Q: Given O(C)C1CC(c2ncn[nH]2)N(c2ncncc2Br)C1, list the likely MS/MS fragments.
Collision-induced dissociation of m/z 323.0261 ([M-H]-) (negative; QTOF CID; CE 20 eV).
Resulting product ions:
Medium [5–30 %]: [92.0262,138.0683,211.0756,290.9995,323.0251]
Large [> 30 %]: [78.9186,106.0403,171.9513]
Collision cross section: 164.0
